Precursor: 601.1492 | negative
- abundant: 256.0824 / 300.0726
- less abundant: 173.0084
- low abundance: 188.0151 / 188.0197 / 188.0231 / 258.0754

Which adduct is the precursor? [2M-H]-. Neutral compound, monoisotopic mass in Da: 301.0784. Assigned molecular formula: C13H16FNO4S. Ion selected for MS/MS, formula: C26H31F2N2O8S2-. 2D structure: Cc1cc(S(=O)(=O)N2CCC(C)(C(=O)O)C2)ccc1F. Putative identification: 1-(4-fluoro-3-methylbenzenesulfonyl)-3-methylpyrrolidine-3-carboxylic acid. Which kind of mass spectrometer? Bruker timsTOF Pro 2. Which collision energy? stepped 20/40/60 eV. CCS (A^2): 222.0.
